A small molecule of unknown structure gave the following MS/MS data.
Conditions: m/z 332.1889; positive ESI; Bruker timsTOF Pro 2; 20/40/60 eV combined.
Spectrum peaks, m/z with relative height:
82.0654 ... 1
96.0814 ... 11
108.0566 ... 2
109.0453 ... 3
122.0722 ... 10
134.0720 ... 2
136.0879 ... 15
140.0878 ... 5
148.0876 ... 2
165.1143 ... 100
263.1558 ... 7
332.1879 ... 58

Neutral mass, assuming [M+H]+: 332.1889 - 1.0073 = 331.1816 Da.
The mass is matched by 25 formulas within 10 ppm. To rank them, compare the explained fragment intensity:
C14H23F2N5O2 -1.1 ppm, 100%
C17H22FN5O +2.4 ppm, 100%
C16H26FNO5 +6.4 ppm, 100%
C12H25N7O2S +7.8 ppm, 100%
Fragment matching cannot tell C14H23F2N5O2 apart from C17H22FN5O; the correct formula is C17H22FN5O (+2.4 ppm, RDBE 9).
How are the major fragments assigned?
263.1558 C15H20FN2O+, loss of C2H3N3
140.0878 C8H11FN+, loss of C9H12N4O
109.0453 C7H6F+, loss of C10H17N5O; fluorobenzyl
96.0814 C6H10N+, loss of C11H13FN4O
Conclusion: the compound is c1ccc(CN(C)C(=O)CN2CCCCC2c2nc[nH]n2)c(F)c1, formula C17H22FN5O.
